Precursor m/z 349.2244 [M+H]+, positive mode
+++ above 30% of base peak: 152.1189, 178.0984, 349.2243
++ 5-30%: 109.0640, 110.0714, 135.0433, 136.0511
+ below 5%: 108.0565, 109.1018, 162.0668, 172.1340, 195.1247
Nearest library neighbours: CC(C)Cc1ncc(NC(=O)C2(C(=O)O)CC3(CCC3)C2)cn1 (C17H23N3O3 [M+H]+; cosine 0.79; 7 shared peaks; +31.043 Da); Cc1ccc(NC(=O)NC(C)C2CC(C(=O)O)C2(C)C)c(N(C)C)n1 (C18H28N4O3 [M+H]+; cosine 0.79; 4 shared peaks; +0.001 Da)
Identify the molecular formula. C18H28N4O3
Output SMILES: CC(C)Cc1ncc(NC(=O)NC(C)C2CC(C(=O)O)C2(C)C)cn1
MS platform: Bruker timsTOF Pro 2
Collision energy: stepped 20/40/60 eV
CCS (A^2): 193.3
